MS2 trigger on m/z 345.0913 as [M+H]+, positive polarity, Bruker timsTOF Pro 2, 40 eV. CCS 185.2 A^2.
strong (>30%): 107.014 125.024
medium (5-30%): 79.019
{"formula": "C17H16N2O4S", "smiles": "CC1CCc2c(sc3ncn(Cc4cc(C(=O)O)co4)c(=O)c23)C1"}
